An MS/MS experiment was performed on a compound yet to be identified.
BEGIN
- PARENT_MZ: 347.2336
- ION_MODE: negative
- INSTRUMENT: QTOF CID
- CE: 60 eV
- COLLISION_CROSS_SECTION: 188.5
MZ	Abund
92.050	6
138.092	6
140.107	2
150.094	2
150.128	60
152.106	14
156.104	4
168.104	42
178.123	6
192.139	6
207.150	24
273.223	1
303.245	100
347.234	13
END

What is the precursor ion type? [M-H]-
What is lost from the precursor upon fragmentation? CO2 (carbon dioxide) to 303.245
Elemental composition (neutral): C20H32N2O3
Write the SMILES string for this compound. O=C(O)CCC1CCCCN1CC(=O)NC1C2CC3CC(C2)CC1C3
